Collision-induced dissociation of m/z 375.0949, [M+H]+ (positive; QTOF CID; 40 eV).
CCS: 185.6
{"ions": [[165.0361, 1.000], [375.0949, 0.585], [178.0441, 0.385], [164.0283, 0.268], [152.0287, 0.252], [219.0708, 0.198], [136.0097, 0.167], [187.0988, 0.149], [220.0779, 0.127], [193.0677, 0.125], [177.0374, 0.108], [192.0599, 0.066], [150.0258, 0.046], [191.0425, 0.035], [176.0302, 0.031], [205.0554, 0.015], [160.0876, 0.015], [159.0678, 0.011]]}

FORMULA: C17H18N4O2S2
SMILES: Cc1cccc(S(=O)(=O)N2CCN(c3ncnc4ccsc34)CC2)c1
